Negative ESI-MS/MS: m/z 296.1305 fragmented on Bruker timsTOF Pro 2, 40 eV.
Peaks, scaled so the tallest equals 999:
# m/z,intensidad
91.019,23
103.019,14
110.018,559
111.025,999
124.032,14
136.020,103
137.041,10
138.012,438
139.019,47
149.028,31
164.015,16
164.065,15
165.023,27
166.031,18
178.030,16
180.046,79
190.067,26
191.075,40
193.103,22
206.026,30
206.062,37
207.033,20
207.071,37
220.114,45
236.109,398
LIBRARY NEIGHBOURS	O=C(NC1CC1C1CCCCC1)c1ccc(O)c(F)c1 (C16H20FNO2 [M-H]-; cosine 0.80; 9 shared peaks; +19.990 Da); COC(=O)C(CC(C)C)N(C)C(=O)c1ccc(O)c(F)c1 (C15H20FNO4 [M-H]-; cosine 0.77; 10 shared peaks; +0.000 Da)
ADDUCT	[M-H]-
FORMULA	C15H20FNO4
FRAGMENTS	236.109 C13H15FNO2-; 220.114 C13H15FNO-; 207.071 C11H10FNO2-; 206.062 C11H9FNO2-; 180.046 C9H7FNO2-; 136.020 C7H3FNO-; 111.025 C6H4FO-; 110.018 C6H3FO-
SMILES	CCC(C)CC(NC(=O)c1ccc(O)c(F)c1)C(=O)OC
